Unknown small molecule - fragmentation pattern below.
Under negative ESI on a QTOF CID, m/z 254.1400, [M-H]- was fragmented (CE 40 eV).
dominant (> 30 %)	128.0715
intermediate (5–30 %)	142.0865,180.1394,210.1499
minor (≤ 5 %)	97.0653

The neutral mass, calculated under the [M-H]- assumption, is 254.1400 + 1.0073 = 255.1473 Da.
Got 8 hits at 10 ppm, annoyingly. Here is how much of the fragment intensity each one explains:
C13H21NO4 +0.9 ppm, 100%
C10H22FNO5 -3.6 ppm, 13%
C8H22ClN5O2 +4.2 ppm, 7%
C7H22N5O3P +4.9 ppm, 100%
C11H18FN5O -8.9 ppm, 17%
Coverage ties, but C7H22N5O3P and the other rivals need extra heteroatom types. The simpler C13H21NO4 is right (+0.9 ppm; RDBE 4).
Peak-by-peak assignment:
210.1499 C12H20NO2-, loss of carbon dioxide (CO2)
180.1394 C11H18NO-, loss of C2H2O3
142.0865 C7H12NO2-, loss of C6H8O2
128.0715 C6H10NO2-, loss of C7H10O2
97.0653 C6H9O-, loss of C7H11NO3
Here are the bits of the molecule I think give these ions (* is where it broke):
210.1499 *C1(C)CCN(C(=O)CC2CCCCO2)C1
142.0865 *N(*)C(=O)CC1CCCCO1
128.0715 *N1CCC(C)(C(=O)O)C1
97.0653 *CC1CCCCO1
Formula C13H21NO4 - structure CC1(C(=O)O)CCN(C(=O)CC2CCCCO2)C1.
Other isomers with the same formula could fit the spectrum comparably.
